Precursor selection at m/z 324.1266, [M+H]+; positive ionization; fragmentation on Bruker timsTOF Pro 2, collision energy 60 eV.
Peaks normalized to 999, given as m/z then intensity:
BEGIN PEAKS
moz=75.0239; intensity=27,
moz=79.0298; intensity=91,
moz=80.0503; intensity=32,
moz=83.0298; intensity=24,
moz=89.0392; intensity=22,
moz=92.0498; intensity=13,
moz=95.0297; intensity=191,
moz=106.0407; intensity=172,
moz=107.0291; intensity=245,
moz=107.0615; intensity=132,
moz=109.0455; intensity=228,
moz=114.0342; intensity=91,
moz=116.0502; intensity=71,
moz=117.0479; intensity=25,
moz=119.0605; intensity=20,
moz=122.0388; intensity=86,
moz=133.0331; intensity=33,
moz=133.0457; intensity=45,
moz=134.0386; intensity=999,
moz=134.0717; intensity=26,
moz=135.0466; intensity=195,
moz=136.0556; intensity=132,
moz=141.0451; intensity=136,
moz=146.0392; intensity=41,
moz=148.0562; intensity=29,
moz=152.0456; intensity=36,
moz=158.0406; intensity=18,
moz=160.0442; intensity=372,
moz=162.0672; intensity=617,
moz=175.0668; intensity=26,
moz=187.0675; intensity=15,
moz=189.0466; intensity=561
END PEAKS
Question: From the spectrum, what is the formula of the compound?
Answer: C17H14FN5O
Question: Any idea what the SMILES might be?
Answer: c1cn(-c2cccc(F)c2)nc1C(=O)Nc1cnc(C2CC2)nc1
